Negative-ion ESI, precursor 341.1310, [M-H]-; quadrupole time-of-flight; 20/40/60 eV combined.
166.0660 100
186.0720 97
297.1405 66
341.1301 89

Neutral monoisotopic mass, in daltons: 342.1380. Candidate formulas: C19H19FN2O3 (+0.9 ppm), C14H28ClFN2S2 (+4.8 ppm), C12H24FN2O6P (+7.8 ppm); 63 CHNOPSFCl formulas within 10 ppm. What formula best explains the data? C19H19FN2O3. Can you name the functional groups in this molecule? carboxylic acid, amide, benzene ring, pyridine, piperidine, aryl fluoride. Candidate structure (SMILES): O=C(O)C1CCCN(C(=O)c2cc(C3CC3)nc3ccc(F)cc23)C1.
